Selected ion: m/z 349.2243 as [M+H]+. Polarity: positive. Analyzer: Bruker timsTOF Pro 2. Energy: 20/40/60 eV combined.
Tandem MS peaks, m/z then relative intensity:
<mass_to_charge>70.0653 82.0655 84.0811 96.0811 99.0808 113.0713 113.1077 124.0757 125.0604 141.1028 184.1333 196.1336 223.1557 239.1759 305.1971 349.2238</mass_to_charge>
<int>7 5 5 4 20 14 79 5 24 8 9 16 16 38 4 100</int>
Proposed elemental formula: C18H28N4O3
Structural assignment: CC1OCCCC1C(=O)N1CCCN(Cc2noc(C3CC3)n2)CC1
